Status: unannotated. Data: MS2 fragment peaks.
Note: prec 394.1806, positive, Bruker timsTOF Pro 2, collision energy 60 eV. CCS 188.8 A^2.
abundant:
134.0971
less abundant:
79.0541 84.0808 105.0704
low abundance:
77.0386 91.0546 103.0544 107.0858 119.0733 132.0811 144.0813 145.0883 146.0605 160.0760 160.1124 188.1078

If [M+H]+ is correct, the neutral compound is 394.1806 - 1.0073 = 393.1733 Da.
Taking C19H27N3O4S from the 90 candidates at 10 ppm (+2.8 ppm error, RDBE 8).
Diagnostic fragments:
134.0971 C9H12N+, loss of C10H16N2O4S
107.0858 C8H11+, loss of C11H17N3O4S
105.0704 C8H9+, loss of C11H19N3O4S
103.0544 C8H7+, loss of C11H21N3O4S
84.0808 C5H10N+, loss of C14H18N2O4S; tetrahydropyridinium (piperidine type)
For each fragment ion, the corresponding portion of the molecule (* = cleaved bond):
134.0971 *CN(*)c1cccc(C)c1C
107.0858 *c1cccc(C)c1C
105.0704 *c1cccc(C)c1C
103.0544 *c1cccc(C)c1C
Candidate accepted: Cc1cccc(N2CC(C(=O)NC3CCN(S(C)(=O)=O)CC3)CC2=O)c1C, C19H27N3O4S.
